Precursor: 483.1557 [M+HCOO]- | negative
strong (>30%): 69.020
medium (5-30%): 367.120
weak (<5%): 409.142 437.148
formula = C22H23ClN6O2
fragments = 437.148 C22H22ClN6O2-, 69.020 CHN4-
rdbe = 14
class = Indoles
smiles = COc1ccc2[nH]cc(CCNC(=O)CC(Cn3cnnn3)c3ccc(Cl)cc3)c2c1
name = 3-(4-chlorophenyl)-N-[2-(5-methoxy-1H-indol-3-yl)ethyl]-4-(1H-tetrazol-1-yl)butanamide
instrument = Orbitrap ID-X
collision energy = NCE 15
